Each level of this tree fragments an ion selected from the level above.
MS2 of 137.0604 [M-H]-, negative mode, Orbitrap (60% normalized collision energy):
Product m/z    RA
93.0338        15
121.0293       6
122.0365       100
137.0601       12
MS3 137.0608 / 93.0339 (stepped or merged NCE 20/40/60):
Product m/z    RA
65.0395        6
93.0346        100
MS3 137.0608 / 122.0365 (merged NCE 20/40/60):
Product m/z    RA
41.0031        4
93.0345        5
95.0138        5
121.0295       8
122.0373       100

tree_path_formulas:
C8H9O2-, minus C2H4O gives C6H5O-
C8H9O2-, minus CH3 gives C7H6O2-
Question: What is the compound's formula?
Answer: C8H10O2
Question: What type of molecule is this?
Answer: Benzenoids / Phenols
Question: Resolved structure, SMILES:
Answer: CCc1ccc(O)c(O)c1
Question: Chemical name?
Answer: 4-Ethylcatechol
